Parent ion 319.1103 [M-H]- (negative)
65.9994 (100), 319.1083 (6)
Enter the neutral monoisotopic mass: 320.1172. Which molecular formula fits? C16H17FN2O4. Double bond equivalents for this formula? 9. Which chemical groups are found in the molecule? amide, methoxy, benzene ring, aryl fluoride. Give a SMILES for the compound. COc1cc(C(=O)NCC2CCOC2c2ccc(F)cc2)on1. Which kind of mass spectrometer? Bruker timsTOF Pro 2. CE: stepped 20/40/60 eV. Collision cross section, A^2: 177.0.
